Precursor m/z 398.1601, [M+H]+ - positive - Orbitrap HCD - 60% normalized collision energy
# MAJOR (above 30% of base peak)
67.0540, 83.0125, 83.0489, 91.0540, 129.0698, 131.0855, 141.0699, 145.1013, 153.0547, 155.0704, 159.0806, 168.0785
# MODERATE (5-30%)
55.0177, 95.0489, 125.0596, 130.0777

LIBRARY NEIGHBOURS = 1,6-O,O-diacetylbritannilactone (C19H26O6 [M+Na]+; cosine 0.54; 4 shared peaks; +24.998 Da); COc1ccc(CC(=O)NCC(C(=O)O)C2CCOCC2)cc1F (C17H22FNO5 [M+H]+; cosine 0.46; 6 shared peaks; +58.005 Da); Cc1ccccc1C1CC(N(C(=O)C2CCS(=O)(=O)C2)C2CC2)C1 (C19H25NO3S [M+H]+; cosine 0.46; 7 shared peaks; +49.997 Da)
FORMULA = C22H23NO6
RDBE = 12
NP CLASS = Polyketides; Cyclic polyketides
NAME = Aureothin
SMILES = COc1oc(C2CC(=CC(C)=Cc3ccc([N+](=O)[O-])cc3)CO2)c(C)c(=O)c1C
